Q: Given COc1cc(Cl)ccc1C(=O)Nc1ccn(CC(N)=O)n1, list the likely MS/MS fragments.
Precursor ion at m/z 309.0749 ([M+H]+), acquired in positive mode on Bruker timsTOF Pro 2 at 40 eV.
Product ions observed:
+++ (> 30 %): 169.0056 [C8H6ClO2+]
++ (5–30 %): 111.0004 [C6H4Cl+],125.9870
+ (≤ 5 %): 77.0390 [C6H5+],122.0352 [C5H4N3O+],153.9815,291.0643 [C13H12ClN4O2+]
CCS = 171.7
